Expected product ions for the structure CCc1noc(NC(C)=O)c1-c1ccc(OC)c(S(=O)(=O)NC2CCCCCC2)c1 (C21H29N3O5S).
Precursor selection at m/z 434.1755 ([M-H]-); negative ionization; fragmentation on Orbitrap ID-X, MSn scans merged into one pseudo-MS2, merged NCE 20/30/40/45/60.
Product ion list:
m/z|Abundance|Annotation
41.998|29|CNO-
63.962|14|O2S-
64.970|6|HO2S-
117.022|6|
123.008|29|
139.003|6|
146.024|5|
159.069|5|
176.074|16|C7H14NO2S-
202.074|4|
267.093|68|
293.096|49|C14H17N2O3S-
305.096|7|C15H17N2O3S-
333.128|7|C17H21N2O3S-
334.135|21|C17H22N2O3S-
349.159|36|C18H25N2O3S-
364.110|8|C17H20N2O5S-
377.141|9|
392.165|100|C19H26N3O4S-
434.176|88|C21H28N3O5S-
